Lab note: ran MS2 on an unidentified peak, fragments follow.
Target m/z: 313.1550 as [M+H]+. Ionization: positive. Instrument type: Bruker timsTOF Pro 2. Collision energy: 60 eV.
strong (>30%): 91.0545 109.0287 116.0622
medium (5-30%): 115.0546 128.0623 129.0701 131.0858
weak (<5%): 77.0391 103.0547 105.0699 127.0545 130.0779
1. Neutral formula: C18H20N2O3
2. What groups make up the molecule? amide; benzene ring; furan
3. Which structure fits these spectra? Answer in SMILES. C1CC1c1ccc(CNC(=O)CNC(=O)c2ccoc2C)cc1
4. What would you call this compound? N-[(4-cyclopropylphenyl)methyl]-2-[(2-methylfuran-3-yl)formamido]acetamide
